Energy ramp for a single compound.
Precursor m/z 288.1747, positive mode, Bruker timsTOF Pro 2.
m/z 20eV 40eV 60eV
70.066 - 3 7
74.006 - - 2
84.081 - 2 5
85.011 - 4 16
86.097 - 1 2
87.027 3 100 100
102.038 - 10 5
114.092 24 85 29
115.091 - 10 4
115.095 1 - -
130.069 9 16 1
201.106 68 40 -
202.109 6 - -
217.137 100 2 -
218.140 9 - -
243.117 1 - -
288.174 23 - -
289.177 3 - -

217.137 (C10H21N2OS+) rules the low-energy spectrum, and 87.027 (C4H7S+) rules the high-energy one.
- Anyone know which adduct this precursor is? [M+H]+
- Fragment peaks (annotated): 217.137 C10H21N2OS+, 201.106 C9H17N2OS+, 130.069 C6H12NS+, 114.092 C6H12NO+, 87.027 C4H7S+, 85.011 C4H5S+
- Deduce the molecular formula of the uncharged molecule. C13H25N3O2S
- Can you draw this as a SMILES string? CCNC(=O)N(CCN1CCOCC1)C1CCSC1
